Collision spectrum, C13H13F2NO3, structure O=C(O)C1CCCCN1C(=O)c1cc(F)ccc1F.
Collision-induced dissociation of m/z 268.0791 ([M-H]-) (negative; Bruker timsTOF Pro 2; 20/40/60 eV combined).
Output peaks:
268.0787  0.483 [C13H12F2NO3-]
224.0886  0.069 [C12H12F2NO-]
222.0732  0.055 [C12H10F2NO-]
204.0826  0.606 [C12H11FNO-]
202.0670  0.220 [C12H9FNO-]
186.0721  0.036 [C12H9FN-]
175.0431  0.059
162.0354  0.043
150.0364  0.028 [C8H5FNO-]
113.0214  1.000 [C6H3F2-]
95.0296  0.037 [C6H4F-]
93.0140  0.694 [C6H2F-]
73.0078  0.123 [C6H-]
Ion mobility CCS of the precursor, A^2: 158.1
